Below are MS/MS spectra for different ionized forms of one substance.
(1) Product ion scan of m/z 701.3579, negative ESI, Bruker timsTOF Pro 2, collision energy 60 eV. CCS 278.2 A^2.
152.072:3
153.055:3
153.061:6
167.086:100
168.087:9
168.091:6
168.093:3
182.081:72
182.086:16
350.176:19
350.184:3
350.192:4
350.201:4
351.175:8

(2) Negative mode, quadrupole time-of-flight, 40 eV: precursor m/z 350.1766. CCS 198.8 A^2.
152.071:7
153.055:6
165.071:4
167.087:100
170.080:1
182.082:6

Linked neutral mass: 351.1826 from 701.3579 as [2M-H]-, 351.1839 from 350.1766 as [M-H]-
- Which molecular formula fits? C22H25NO3
- Fragment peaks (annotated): from the [M-H]- precursor, 182.082 C9H12NO3-; 167.087 C13H11-; 165.071 C13H9-; 153.055 C8H9O3-; 152.071 C8H10NO2-
- SMILES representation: C(NC(=O)C1CCC(C(=O)O)CC1)C(c1ccccc1)c1ccccc1
